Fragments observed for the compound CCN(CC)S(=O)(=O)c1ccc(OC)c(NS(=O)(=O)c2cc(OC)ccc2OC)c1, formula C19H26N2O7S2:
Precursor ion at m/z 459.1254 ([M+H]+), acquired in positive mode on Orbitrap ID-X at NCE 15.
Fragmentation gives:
m/z 72.0806 1.00; 122.0599 0.25; 136.0755 0.65; 137.0595 0.18; 139.0626 0.17; 140.0704 0.19; 186.0219 0.85; 219.0322 0.18; 257.0954 0.19; 258.1034 0.98; 272.0954 0.34; 459.1248 0.56
